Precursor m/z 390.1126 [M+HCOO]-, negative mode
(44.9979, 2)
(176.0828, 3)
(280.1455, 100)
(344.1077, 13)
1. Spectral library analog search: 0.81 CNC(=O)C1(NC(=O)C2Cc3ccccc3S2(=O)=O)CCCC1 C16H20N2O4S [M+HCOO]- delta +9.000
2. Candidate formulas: C16H21ClFNO4 (+0.2 ppm), C17H19N3O3S (-0.9 ppm), C12H19F4N3O2S (+2.9 ppm); 36 CHNOPSFCl formulas within 5 ppm
3. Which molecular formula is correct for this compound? C17H19N3O3S
4. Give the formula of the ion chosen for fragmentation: C18H20N3O5S-
5. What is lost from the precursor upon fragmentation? CH2O2 (formic acid from the adduct) to 344.1077
6. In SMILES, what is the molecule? Cc1cc2c(cc1NC(=O)Cc1ccccc1)N(C)S(=O)(=O)N2C
7. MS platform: Orbitrap ID-X
8. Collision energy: NCE 20
